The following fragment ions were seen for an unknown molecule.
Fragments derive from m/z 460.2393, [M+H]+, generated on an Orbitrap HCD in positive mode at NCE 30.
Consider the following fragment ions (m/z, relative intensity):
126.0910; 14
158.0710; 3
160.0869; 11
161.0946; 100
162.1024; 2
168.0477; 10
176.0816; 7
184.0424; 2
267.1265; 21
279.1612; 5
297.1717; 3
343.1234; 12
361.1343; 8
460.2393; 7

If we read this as [M+H]+, the neutral should be 460.2393 - 1.0073 = 459.2320 Da.
At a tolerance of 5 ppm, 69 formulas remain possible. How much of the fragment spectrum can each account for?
C21H38N3O4PS -0.1 ppm, 100%
C20H34FN5O4S +1.0 ppm, 100%
C23H33N5O3S +3.5 ppm, 100%
Rather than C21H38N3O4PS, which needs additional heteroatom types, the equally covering C23H33N5O3S is selected (+3.5 ppm, RDBE 10).
Here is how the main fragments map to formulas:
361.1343 C17H21N4O3S+, loss of C6H13N
343.1234 C17H19N4O2S+, loss of C6H15NO
267.1265 C12H19N4OS+, loss of C11H15NO2
161.0946 C9H11N3+, loss of C14H23N2O3S
160.0869 C9H10N3+, loss of C14H24N2O3S
126.0910 C7H12NO+, loss of C16H22N4O2S
Fragment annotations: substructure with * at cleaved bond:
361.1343 *C(=O)c1c(S(=O)(=O)N2CCN(c3ccccn3)CC2)c(C)n(C)c1C
161.0946 *N1CCN(c2ccccn2)CC1
160.0869 *N1CCN(c2ccccn2)CC1
126.0910 *C(=O)N1CCC(C)CC1
Final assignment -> 1-(PYRIDIN-2-YL)-4-{[1,2,5-TRIMETHYL-4-(4-METHYLPIPERIDINE-1-CARBONYL)-1H-PYRROL-3-YL]SULFONYL}PIPERAZINE, C23H33N5O3S, Cc1c(C(=O)N2CCC(C)CC2)c(S(=O)(=O)N2CCN(c3ccccn3)CC2)c(C)n1C
